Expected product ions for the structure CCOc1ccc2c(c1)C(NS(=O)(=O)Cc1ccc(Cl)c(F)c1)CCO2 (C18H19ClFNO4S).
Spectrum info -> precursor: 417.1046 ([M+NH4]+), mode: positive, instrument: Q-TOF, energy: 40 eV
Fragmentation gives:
strong (>30%): 177.092
medium (5-30%): 121.066 149.060
weak (<5%): 103.055 107.050
